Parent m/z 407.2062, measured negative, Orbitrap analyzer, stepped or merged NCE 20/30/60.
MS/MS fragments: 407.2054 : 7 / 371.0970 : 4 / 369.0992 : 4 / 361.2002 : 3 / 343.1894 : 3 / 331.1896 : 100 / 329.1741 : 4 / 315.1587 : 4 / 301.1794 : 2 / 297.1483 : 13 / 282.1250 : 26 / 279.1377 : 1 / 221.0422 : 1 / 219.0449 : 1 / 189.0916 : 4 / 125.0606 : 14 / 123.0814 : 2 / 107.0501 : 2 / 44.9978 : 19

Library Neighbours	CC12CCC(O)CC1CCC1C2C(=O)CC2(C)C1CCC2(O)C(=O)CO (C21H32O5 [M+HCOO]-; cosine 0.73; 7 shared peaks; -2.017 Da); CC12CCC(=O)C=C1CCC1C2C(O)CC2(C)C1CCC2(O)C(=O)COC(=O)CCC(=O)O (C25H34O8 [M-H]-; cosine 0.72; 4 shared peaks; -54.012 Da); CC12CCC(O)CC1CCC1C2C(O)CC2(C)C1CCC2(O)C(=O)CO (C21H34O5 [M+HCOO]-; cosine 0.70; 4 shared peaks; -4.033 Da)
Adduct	[M+HCOO]-
Formula	C21H30O5
Precursor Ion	C22H31O7-
Class	Steroids and steroid derivatives / Hydroxysteroids
Np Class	Terpenoids; Steroids
Name	hydrocortisone
Smiles	C1C(O)C2C(CCC3=CC(=O)CCC32C)C2CCC(O)(C(=O)CO)C12C
